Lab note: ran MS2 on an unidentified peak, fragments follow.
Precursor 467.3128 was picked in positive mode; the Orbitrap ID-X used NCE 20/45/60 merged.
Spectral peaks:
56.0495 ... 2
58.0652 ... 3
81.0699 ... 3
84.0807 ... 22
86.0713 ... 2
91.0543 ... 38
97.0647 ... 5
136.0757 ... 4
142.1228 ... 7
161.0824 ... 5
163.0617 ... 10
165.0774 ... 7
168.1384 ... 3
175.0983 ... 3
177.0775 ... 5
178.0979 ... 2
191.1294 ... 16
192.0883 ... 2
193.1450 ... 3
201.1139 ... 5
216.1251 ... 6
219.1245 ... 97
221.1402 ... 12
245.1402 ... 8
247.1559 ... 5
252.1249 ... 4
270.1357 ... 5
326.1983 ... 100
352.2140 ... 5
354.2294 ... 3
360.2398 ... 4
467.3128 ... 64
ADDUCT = [M+H]+
FRAGMENTS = 326.1983 C18H24N5O+, 219.1245 C11H15N4O+, 191.1294 C10H15N4+, 91.0543 C7H7+, 84.0807 C5H10N+
FORMULA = C26H38N6O2
GROUPS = amide; tertiary amine; aniline nitrogen; benzene ring; piperazine; pyrimidine
SMILES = CC(C)CNc1nc(N2CCN(CC3CCCOC3)CC2)ncc1C(=O)NCc1ccccc1
